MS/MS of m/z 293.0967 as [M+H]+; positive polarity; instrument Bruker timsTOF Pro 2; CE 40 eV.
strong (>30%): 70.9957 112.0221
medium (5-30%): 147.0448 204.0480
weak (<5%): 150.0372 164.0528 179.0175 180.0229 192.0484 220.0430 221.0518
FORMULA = C14H16N2O3S
RDBE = 8
SMILES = Cc1nc(COc2ccc(OC(C)C(N)=O)cc2)cs1
